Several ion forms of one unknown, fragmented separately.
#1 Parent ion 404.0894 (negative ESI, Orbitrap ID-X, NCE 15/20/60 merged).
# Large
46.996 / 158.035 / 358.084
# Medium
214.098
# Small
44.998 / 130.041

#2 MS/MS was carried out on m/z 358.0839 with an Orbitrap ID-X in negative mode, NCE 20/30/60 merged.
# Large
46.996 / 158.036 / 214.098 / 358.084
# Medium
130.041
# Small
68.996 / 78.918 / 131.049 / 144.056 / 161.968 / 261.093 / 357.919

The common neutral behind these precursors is 359.0912 from 404.0894 as [M+HCOO]-, 359.0912 from 358.0839 as [M-H]-.
formula	C15H16F3N3O2S
fragments	from the [M+HCOO]- precursor, 358.084 C15H15F3N3O2S-; 214.098 C12H12N3O-; 158.035 C8H4N3O-; 46.996 CH3S-
smiles	C(SC)C(C)(C)C(=O)Nc1ccc(-c2noc(C(F)(F)F)n2)cc1
